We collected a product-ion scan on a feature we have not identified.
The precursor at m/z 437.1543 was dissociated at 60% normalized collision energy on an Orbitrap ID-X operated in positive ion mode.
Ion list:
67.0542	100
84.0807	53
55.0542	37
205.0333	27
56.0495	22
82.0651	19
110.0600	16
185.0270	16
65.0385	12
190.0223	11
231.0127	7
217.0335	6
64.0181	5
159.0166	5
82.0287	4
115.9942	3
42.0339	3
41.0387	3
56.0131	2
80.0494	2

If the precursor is [M+H]+, then M = 437.1543 - 1.0073 = 436.1470 Da.
Mass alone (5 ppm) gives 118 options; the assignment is C19H19F3N6O3, error -0.1 ppm, RDBE 12.
Diagnostic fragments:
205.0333 C6H4F3N4O+, loss of C13H16N2O2
84.0807 C5H10N+, loss of C14H10F3N5O3
67.0542 C5H7+, loss of C14H13F3N6O3
56.0495 C3H6N+, loss of C16H14F3N5O3
55.0542 C4H7+, loss of C15H13F3N6O3
Substructure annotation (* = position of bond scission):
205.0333 *Oc1ccc2nnc(C(F)(F)F)n2n1
84.0807 *CC1CCN(*)C1
Structure: COc1ccccc1NC(=O)N1CCC(COc2ccc3nnc(C(F)(F)F)n3n2)C1 (C19H19F3N6O3).
